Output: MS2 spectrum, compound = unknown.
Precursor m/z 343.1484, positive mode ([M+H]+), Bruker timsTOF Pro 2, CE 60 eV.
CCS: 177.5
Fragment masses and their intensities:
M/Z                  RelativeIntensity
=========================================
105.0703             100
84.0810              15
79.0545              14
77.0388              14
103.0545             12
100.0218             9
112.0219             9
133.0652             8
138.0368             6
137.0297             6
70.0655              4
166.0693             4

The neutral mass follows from [M+H]+ as 343.1484 - 1.0073 = 342.1411 Da.
Got 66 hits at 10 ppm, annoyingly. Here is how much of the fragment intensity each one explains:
C16H23FN2O3S -0.6 ppm, 97%
C12H22N8S2 +0.7 ppm, 93%
C19H22N2O2S +2.7 ppm, 97%
Equal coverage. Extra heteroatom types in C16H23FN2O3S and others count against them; C19H22N2O2S stands (+2.7 ppm, RDBE 10).
Assigned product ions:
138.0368 C7H8NS+, loss of C12H15NO2
133.0652 C9H9O+, loss of C10H14N2OS
112.0219 C5H6NS+, loss of C14H17NO2
105.0703 C8H9+, loss of C11H14N2O2S
103.0545 C8H7+, loss of C11H16N2O2S
100.0218 C4H6NS+, loss of C15H17NO2
84.0810 C5H10N+, loss of C14H13NO2S; tetrahydropyridinium (piperidine type)
79.0545 C6H7+, loss of C13H16N2O2S
77.0388 C6H5+, loss of C13H18N2O2S; phenyl
Compound: Cc1csc(C2CCCCN2C(=O)C2Oc3ccccc3C2C)n1; Formula: C19H22N2O2S
